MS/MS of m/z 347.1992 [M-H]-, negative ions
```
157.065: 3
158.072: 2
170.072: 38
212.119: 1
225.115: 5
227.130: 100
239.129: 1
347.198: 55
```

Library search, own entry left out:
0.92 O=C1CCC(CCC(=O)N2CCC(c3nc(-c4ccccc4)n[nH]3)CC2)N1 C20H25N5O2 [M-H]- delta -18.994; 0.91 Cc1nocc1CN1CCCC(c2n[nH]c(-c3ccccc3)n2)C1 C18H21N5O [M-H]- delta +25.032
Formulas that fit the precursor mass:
C20H24N6 (+0.7 ppm), C18H33ClO4 (-0.7 ppm), C12H25F5N6 (+1.1 ppm), C19H28N2O4 (+4.5 ppm), C19H31ClF2O (+9.6 ppm); 33 CHNOPSFCl formulas within 10 ppm
Which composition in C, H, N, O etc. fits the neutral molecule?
C20H24N6
Which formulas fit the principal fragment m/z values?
227.130 C13H15N4-; 225.115 C13H13N4-; 170.072 C10H8N3-; 157.065 C9H7N3-
Assigned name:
3-(5-phenyl-1H-1,2,4-triazol-3-yl)-1-({4H,5H,6H-pyrrolo[1,2-b]pyrazol-3-yl}methyl)piperidine
Structure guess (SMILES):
c1ccc(-c2nc(C3CCCN(Cc4cnn5c4CCC5)C3)n[nH]2)cc1
Which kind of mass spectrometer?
Bruker timsTOF Pro 2
Which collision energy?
40 eV
CCS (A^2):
185.5
